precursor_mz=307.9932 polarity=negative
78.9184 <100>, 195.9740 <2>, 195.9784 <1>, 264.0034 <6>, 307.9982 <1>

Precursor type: [M-H]-
From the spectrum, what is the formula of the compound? C13H12BrNO3
Fragment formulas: 264.0034 C12H11BrNO-, 78.9184 Br-
Losses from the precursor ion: CO2 (carbon dioxide) to 264.0034
Structure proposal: O=C(O)C1(C(=O)N2CCc3ccc(Br)cc32)CC1
Instrument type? Bruker timsTOF Pro 2
CE: 20 eV
Collision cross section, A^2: 175.8
